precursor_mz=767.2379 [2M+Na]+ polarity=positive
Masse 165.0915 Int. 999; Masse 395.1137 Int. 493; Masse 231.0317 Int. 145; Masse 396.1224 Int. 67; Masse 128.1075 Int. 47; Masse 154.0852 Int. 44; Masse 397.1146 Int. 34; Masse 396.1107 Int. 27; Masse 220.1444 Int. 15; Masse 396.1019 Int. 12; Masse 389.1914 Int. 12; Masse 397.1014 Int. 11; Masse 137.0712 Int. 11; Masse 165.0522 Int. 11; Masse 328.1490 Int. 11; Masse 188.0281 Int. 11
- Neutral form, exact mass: 372.1256
- Molecular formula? C18H20N4O3S
- What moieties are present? amide, methoxy, benzene ring, pyrazole, thiazole
- Write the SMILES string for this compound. c1(OC)cc(OC)ccc1C(C)NC(=O)c1cnc(-c2cnn(C)c2)s1
- Instrument: Bruker timsTOF Pro 2
- CE: 60 eV
- CCS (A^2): 269.1
